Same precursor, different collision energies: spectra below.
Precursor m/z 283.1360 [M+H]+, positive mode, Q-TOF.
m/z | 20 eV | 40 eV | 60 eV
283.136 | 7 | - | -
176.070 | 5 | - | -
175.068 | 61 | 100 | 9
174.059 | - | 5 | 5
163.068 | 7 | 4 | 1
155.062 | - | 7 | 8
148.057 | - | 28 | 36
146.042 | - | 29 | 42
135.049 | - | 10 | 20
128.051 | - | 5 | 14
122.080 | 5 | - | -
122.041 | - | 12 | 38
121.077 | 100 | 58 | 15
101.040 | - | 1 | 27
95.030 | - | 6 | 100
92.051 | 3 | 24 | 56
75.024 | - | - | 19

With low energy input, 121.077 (C7H9N2+) is the prominent product ion; with high energy input, 95.030 (C6H4F+) is.
Give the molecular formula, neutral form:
C16H15FN4
SMILES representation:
Cc1cccnc1NCc1cnn(-c2ccc(F)cc2)c1
Name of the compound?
N-{[1-(4-fluorophenyl)-1H-pyrazol-4-yl]methyl}-3-methylpyridin-2-amine
